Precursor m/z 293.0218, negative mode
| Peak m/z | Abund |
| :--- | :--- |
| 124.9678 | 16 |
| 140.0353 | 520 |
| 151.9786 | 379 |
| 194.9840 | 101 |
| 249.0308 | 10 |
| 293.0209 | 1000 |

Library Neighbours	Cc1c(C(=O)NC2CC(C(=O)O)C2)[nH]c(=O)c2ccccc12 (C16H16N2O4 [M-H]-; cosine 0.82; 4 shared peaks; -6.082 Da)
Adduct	[M-H]-
Formula	C10H9F3N2O3S
Groups	carboxylic acid; amide; thiazole; trifluoromethyl
Smiles	O=C(NCC1(C(=O)O)CC1)c1ncsc1C(F)(F)F
Instrument	Bruker timsTOF Pro 2
Collision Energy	20 eV
Ccs	172.2
